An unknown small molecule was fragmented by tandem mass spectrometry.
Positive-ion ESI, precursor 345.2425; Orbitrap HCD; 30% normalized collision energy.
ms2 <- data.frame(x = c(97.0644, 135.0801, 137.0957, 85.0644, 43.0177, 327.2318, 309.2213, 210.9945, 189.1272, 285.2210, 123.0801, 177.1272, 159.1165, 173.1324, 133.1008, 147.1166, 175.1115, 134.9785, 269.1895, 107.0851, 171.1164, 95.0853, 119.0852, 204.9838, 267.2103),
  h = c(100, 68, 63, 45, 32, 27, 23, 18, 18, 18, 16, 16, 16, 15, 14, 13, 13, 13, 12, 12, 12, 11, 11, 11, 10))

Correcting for [M+H]+, the parent compound comes out at 345.2425 - 1.0073 = 344.2352 Da.
Only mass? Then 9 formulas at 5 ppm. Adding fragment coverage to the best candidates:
C22H32O3 +0.2 ppm, 89%
C15H32N6OS -1.8 ppm, 71%
C16H33N4O2P +3.2 ppm, 73%
C15H29FN6O2 +4.7 ppm, 73%
Highest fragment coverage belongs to C22H32O3, which deviates by +0.2 ppm and has RDBE 7.
Subformula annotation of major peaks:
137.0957 C9H13O+, loss of C13H20O2
135.0801 C9H11O+, loss of C13H22O2
97.0644 C6H9O+, loss of C16H24O2
85.0644 C5H9O+, loss of C17H24O2
43.0177 C2H3O+, loss of C20H30O2
Fragment-to-structure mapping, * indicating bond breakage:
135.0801 *C(C)C1=CC(=O)CCC1(*)C
85.0644 *CCC(*)C(C)=O
It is medrysone, C22H32O3; SMILES string CC(=O)C1CCC2C3CC(C)C4=CC(=O)CCC4(C)C3C(O)CC12C.
What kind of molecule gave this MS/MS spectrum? Lipids and lipid-like molecules > Steroids and steroid derivatives > Pregnane steroids
